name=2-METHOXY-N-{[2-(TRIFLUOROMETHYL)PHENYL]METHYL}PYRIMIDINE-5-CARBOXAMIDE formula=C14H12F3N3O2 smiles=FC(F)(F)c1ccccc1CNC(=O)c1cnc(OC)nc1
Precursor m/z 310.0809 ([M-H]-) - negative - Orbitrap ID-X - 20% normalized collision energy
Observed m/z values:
# M/Z | height
95.024 | 9.7
109.040 | 3.4
180.026 | 3.2
200.032 | 26.8
255.044 | 2.7
270.067 | 16.1
310.080 | 100.0
